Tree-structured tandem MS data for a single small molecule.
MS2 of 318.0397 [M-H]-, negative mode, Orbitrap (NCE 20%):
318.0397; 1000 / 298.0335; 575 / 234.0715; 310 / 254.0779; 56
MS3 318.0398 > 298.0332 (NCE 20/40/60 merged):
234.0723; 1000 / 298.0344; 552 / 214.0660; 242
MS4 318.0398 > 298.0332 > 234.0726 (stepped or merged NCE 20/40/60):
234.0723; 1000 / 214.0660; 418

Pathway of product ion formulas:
C16H10F2NO2S- -(FH)-> C16H9FNO2S-
Question: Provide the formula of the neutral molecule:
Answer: C16H11F2NO2S
Question: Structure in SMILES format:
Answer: c1(F)cccc(F)c1S(=O)(=O)Nc1ccc2ccccc2c1
